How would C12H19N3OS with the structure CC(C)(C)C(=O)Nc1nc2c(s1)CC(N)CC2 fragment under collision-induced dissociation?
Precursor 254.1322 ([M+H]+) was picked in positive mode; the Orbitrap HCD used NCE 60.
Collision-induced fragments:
Ion m/z	norm. int. (%)	annotation
41.0387	6	C3H5+
57.0700	100	C4H9+
94.0654	7
111.0266	4
127.0328	7	C5H7N2S+
153.0487	13	C7H9N2S+
170.0755	4	C7H12N3S+
